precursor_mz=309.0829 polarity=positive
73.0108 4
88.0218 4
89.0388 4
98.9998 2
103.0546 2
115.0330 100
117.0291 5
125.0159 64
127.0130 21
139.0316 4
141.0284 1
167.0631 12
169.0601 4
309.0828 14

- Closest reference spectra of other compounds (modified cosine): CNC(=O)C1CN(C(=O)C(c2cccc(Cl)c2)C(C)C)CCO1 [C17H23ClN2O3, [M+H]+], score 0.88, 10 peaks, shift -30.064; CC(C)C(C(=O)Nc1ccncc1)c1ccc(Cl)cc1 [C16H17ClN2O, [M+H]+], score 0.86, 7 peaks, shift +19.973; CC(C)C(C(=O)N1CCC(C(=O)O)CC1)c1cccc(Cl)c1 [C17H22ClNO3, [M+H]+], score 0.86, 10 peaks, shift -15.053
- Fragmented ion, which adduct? [M+H]+
- Chemical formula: C15H17ClN2OS
- Precursor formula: C15H18ClN2OS+
- Which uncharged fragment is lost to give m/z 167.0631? C7H7ClO
- What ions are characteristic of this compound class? 125.0159 = chlorobenzyl
- Which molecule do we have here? 2-(4-chlorophenyl)-3-methyl-N-(4-methyl-1,3-thiazol-2-yl)butanamide
- Best-matching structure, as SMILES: c1(C)csc(NC(=O)C(c2ccc(Cl)cc2)C(C)C)n1
- Instrument: Bruker timsTOF Pro 2
- Which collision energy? 20/40/60 eV combined
- CCS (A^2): 174.5
